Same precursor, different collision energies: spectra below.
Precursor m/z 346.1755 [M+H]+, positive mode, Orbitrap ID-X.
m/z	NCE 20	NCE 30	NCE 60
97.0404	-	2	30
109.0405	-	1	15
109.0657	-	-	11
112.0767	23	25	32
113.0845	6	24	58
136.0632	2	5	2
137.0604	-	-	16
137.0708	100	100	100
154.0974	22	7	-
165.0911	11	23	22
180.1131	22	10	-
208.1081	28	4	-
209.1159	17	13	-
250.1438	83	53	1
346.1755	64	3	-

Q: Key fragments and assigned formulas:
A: 250.1438 C14H20NO3+, 208.1081 C10H14N3O2+, 180.1131 C9H14N3O+, 165.0911 C10H13O2+, 154.0974 C7H12N3O+, 137.0708 C7H9N2O+, 137.0604 C8H9O2+, 113.0845 C6H11NO+
Q: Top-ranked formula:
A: C18H23N3O4
Q: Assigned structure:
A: CCOc1ccc(OC(C)C(=O)NCCCn2ncccc2=O)cc1
